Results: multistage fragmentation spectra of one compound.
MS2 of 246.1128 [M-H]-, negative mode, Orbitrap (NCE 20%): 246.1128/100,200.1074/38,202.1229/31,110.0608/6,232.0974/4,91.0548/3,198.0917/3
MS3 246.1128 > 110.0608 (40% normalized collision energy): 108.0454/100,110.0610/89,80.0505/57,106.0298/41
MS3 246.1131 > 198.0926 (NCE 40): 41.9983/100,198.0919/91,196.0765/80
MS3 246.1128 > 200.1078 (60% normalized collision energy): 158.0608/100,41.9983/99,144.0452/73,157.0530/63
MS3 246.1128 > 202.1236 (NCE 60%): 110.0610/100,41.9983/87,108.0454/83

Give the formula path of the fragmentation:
C14H16NO3- -(C8H8O2)-> C6H8NO-
C14H16NO3- -(CH4O2)-> C13H12NO-
C14H16NO3- -(CH2O2)-> C13H14NO-
C14H16NO3- -(CO2)-> C13H16NO-
Which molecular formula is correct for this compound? C14H17NO3. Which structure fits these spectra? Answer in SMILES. c1cc(C(=O)N2CCCCC2C(=O)O)ccc1C. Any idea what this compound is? 1-(4-METHYLBENZOYL)PIPERIDINE-2-CARBOXYLIC ACID.
